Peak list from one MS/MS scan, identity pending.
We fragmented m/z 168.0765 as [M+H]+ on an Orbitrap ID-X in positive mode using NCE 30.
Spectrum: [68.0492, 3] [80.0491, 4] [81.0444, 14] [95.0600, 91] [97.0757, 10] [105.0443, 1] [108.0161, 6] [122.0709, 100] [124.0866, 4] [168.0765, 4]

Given [M+H]+, one obtains M = 168.0765 - 1.0073 = 167.0692 Da.
Nothing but C7H9N3O2 fits inside 5 ppm (-1.5 ppm off, RDBE 5).
Can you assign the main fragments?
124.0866 C6H10N3+, loss of carbon dioxide (CO2)
122.0709 C6H8N3+, loss of formic acid (or H2O + CO) (CH2O2)
95.0600 C5H7N2+, loss of C2H3NO2
81.0444 C4H5N2+, loss of C3H5NO2
Fragments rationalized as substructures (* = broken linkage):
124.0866 *c1cc(C)nc(NC)n1
122.0709 *c1cc(C)nc(NC)n1
95.0600 *c1cc(C)nc(*)n1
The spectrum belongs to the C7H9N3O2 compound CNc1nc(C)cc(C(=O)O)n1.
